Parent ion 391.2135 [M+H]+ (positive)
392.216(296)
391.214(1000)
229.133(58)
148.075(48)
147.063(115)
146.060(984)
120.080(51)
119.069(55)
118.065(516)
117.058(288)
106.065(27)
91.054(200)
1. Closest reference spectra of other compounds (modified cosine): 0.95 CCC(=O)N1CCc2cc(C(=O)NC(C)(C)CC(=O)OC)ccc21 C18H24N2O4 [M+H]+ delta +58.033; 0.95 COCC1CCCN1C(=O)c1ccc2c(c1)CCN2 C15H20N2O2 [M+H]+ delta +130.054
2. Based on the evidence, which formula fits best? C23H26N4O2
3. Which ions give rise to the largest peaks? 229.133 C14H17N2O+, 148.075 C9H10NO+, 146.060 C9H8NO+, 120.080 C8H10N+, 118.065 C8H8N+, 117.058 C8H7N+
4. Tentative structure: C1CC1c1ncccc1C(=O)N1CCN(C(=O)c2cccnc2C2CC2)CC1C
5. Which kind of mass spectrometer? Bruker timsTOF Pro 2
6. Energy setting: stepped 20/40/60 eV
7. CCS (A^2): 198.3
